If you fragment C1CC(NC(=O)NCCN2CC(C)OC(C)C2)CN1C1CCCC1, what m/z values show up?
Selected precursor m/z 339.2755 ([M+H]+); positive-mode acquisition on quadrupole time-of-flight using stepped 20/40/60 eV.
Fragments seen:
30-100%: 181.1342 [C10H17N2O+], 339.2758 [C18H35N4O2+]
5-30%: 113.0715 [C5H9N2O+], 159.1497 [C8H19N2O+], 185.1289 [C9H17N2O2+]
0-5%: 85.0404 [C3H5N2O+], 142.1231 [C8H16NO+], 155.1546 [C9H19N2+]
Collision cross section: 188.0
